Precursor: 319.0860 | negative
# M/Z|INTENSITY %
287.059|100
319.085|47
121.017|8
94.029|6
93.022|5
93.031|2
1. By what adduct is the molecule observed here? [M-H]-
2. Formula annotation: C16H17ClN2O3
3. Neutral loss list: CH4O (methanol) to 287.059
4. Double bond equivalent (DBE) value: 9
5. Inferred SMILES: COCC(c1ccc(Cl)cc1)N(C)C(=O)c1ccc(O)nc1
6. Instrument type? Bruker timsTOF Pro 2
7. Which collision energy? stepped 20/40/60 eV
8. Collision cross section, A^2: 186.3
